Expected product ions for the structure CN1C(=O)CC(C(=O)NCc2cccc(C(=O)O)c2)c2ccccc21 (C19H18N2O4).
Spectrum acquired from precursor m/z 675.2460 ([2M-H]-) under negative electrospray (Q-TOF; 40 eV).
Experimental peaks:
160.077 | 3; 293.129 | 10; 337.120 | 100
